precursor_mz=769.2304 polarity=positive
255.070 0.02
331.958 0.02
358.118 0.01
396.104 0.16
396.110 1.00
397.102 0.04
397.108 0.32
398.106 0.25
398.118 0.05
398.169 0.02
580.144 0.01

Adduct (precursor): [2M+Na]+. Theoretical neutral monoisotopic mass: 373.1193. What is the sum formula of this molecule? C19H20ClN3O3. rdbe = 11. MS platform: Bruker timsTOF Pro 2. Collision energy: 40 eV. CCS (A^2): 261.4.
